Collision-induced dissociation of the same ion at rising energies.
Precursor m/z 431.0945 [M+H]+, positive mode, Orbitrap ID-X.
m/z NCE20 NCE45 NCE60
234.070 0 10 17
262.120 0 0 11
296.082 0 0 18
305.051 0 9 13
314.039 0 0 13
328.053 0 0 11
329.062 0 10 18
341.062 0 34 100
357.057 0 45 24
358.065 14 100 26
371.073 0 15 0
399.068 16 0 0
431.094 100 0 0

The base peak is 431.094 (C20H20ClN4O3S+) when the collision energy is low and 341.062 (C17H14ClN4S+) when it is high.
Q: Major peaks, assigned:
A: 399.068 C19H16ClN4O2S+, 371.073 C18H16ClN4OS+, 357.057 C17H14ClN4OS+, 341.062 C17H14ClN4S+, 329.062 C16H14ClN4S+, 314.039 C17H13ClNOS+, 234.070 C11H12N3OS+
Q: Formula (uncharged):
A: C20H19ClN4O3S
Q: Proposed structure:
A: COC(=O)CC1N=C(c2ccc(Cl)cc2)c2c(sc(CO)c2C)-n2c(C)nnc21
